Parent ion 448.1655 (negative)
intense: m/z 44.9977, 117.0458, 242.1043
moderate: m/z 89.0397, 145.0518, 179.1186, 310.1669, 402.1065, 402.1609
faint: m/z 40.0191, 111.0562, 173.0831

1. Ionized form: [M+HCOO]-
2. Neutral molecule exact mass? 403.1678
3. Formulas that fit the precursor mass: C19H25N5O3S (-1.3 ppm), C13H28Cl2FN7O2 (+1.8 ppm), C21H26ClN3O3 (+2.5 ppm), C17H32Cl2FNO4 (-4.8 ppm); 56 CHNOPSFCl formulas within 5 ppm
4. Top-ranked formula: C19H25N5O3S
5. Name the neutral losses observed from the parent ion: CH2O2 (formic acid from the adduct) to 402.1609
6. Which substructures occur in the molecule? amide; sulfone; benzene ring
7. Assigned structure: CC(C(=O)N1CCS(=O)(=O)C2(CCCCC2)C1)n1nnc(-c2ccccc2)n1
8. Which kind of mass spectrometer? Orbitrap ID-X, MSn scans merged into one pseudo-MS2
9. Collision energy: stepped or merged NCE 15/20/40/60
